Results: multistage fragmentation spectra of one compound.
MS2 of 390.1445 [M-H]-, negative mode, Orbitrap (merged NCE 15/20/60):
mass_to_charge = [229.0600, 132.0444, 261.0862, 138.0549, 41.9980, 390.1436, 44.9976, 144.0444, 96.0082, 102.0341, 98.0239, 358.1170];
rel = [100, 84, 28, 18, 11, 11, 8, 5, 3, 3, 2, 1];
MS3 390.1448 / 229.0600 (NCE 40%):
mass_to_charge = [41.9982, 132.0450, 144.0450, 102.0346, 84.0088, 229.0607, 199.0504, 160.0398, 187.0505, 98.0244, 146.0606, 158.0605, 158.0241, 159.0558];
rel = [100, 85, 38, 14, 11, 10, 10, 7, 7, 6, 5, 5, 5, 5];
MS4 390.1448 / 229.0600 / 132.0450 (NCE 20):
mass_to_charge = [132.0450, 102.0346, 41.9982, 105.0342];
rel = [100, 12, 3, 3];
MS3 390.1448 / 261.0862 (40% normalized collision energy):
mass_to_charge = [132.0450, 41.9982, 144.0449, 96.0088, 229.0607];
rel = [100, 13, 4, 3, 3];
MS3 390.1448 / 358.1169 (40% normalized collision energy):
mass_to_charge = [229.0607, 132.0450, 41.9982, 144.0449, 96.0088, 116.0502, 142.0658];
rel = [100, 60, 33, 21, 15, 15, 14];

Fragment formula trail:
C22H20N3O4-, minus C9H7N gives C13H13N2O4-
C22H20N3O4-, minus CH4O gives C21H16N3O3-
Q: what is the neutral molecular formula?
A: C22H21N3O4
Q: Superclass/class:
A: Carboxylic acids and derivatives
Q: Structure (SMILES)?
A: COC(=O)C(Cc1c[nH]c2ccccc12)NC(=O)CN1Cc2ccccc2C1=O
